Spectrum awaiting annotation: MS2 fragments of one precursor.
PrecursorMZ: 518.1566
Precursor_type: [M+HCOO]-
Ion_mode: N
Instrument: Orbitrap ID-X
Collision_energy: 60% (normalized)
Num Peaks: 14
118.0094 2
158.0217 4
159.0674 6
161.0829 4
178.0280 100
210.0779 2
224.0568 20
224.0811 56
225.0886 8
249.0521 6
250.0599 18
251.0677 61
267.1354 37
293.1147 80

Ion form [M+HCOO]-; neutral M computed as 518.1566 - 44.9982 = 473.1584.
The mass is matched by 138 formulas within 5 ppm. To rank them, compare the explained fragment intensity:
C22H19F4N7O -0.7 ppm, 100%
C20H24FN9S2 +0.8 ppm, 100%
C17H25FN7O6P -0.8 ppm, 100%
Fragment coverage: C22H19F4N7O equals C20H24FN9S2. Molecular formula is C22H19F4N7O (-0.7 ppm, RDBE 15).
Formulas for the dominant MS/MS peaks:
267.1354 C14H15N6-, loss of C9H5F4NO3
225.0886 C11H9N6-, loss of C12H11F4NO3
161.0829 C8H9N4-, loss of C15H11F4N3O3
159.0674 C8H7N4-, loss of C15H13F4N3O3
Output: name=AD80; formula=C22H19F4N7O; smiles=CC(C)n1nc(-c2ccc(NC(=O)Nc3cc(C(F)(F)F)ccc3F)cc2)c2c(N)ncnc21
How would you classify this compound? Organoheterocyclic compounds > Azoles > Pyrazoles
